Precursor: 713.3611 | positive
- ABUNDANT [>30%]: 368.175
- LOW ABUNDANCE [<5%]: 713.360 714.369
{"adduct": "[2M+Na]+", "neutral_mass": "345.1853", "formula": "C19H24FN3O2", "instrument": "Bruker timsTOF Pro 2", "collision_energy": "20 eV", "ccs": "264.0"}
